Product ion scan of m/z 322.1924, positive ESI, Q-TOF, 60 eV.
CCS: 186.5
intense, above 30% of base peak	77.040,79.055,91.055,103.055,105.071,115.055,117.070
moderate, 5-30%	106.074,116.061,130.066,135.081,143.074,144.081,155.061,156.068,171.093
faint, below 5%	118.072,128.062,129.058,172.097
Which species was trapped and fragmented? [M+H]+. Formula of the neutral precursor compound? C20H23N3O. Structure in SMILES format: CC(NCc1cccc(-c2cnn(C)c2)c1)c1cccc(CO)c1.
